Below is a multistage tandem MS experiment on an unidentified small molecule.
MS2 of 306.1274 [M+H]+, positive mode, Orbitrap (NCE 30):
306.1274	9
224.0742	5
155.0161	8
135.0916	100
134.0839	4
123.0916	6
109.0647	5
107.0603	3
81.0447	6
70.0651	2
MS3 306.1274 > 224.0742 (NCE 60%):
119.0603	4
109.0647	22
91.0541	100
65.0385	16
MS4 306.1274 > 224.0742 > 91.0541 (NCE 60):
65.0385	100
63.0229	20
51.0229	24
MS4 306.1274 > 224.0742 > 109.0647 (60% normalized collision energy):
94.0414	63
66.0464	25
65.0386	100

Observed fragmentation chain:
C15H20N3O2S+ -(C4H6N2)-> C11H14NO2S+ -(C4H7NO2S)-> C7H7+
Formula: C15H19N3O2S
Smiles: c1ccc(C)cc1S(=O)(=O)N1CCCCC1c1ccn[nH]1
